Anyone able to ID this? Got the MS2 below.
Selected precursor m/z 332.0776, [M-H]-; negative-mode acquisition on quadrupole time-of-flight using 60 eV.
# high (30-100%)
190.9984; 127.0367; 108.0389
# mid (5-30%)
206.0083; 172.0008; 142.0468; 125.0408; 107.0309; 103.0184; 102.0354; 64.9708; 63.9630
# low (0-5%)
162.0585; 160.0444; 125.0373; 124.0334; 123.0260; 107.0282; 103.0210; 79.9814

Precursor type [M-H]-; M(neutral) = 332.0776 + 1.0073 = 333.0849 Da.
Accurate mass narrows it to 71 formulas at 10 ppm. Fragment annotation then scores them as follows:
C12H11F4N5O2 0.0 ppm, 91%
C14H17F2NO4S +0.7 ppm, 98%
C13H15F3N3O2P -1.6 ppm, 91%
C10H16FN7OS2 +2.1 ppm, 91%
C8H18F2N5O3PS +3.8 ppm, 92%
Formula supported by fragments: C14H17F2NO4S, +0.7 ppm, RDBE 6.
Candidate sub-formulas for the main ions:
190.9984 C7H5F2O2S-, loss of C7H11NO2
127.0367 C7H5F2-, loss of C7H11NO4S
64.9708 HO2S-, loss of C14H15F2NO2
63.9630 O2S-, loss of C14H16F2NO2
The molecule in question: 2-{1-[3-(difluoromethyl)benzenesulfonyl]piperidin-2-yl}acetic acid (C14H17F2NO4S), SMILES O=C(O)CC1CCCCN1S(=O)(=O)c1cccc(C(F)F)c1.
